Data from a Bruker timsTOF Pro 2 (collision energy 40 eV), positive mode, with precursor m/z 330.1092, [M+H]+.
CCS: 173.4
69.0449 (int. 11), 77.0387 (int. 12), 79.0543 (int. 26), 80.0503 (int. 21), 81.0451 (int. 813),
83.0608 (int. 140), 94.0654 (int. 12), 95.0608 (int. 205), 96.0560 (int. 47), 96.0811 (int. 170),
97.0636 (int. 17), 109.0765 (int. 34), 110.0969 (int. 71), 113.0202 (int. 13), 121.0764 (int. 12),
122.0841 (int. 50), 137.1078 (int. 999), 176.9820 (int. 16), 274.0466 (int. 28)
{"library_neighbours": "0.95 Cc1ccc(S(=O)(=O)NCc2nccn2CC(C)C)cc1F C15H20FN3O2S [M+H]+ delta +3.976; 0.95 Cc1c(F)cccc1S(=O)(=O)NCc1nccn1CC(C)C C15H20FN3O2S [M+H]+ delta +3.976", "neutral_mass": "329.1010", "formula": "C14H17F2N3O2S", "precursor_ion": "C14H18F2N3O2S+", "fragments": "137.1078 C8H13N2+; 122.0841 C7H10N2+; 109.0765 C6H9N2+; 96.0560 C4H6N3+; 95.0608 C5H7N2+; 83.0608 C4H7N2+; 81.0451 C4H5N2+", "smiles": "CC(C)Cn1ccnc1CNS(=O)(=O)c1cc(F)cc(F)c1"}
